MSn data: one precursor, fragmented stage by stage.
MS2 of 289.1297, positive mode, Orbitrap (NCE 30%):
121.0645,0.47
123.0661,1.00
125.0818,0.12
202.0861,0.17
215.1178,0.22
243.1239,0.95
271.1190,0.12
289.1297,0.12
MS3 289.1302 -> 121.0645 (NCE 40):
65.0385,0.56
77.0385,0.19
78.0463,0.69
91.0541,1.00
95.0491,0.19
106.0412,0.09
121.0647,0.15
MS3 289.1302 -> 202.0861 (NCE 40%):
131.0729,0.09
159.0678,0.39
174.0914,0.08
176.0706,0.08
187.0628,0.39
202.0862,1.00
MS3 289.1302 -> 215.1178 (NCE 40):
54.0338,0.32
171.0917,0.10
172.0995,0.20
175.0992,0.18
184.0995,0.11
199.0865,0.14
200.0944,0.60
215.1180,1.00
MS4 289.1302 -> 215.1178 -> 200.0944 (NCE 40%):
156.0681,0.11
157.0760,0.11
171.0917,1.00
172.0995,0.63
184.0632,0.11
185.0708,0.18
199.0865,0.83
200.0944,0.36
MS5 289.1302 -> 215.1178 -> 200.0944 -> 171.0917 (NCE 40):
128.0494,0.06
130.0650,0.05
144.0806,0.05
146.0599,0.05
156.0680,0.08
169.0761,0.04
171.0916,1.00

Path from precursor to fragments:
C14H17N4O3+ -(C6H8N4O2)-> C8H9O+
C14H17N4O3+ -(C2H5N3O)-> C12H12NO2+
ADDUCT	[M+H]+
FORMULA	C14H16N4O3
SMILES	COc1cccc(C(O)C(=O)N2CCn3cnnc3C2)c1
